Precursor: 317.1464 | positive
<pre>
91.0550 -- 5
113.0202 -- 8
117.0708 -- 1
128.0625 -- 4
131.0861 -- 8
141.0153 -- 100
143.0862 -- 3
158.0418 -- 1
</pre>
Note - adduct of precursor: [M+H]+
Monoisotopic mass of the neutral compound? 316.1387
Provide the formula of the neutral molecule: C18H18F2N2O
Ion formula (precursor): C18H19F2N2O+
Exercise: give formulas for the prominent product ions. 141.0153 C7H3F2O+, 131.0861 C10H11+, 128.0625 C10H8+, 113.0202 C6H3F2+
Structure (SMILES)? NCC1CN(C(=O)c2cc(F)ccc2F)CC1c1ccccc1
Instrument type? Bruker timsTOF Pro 2
Which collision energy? 40 eV
Collision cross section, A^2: 176.1
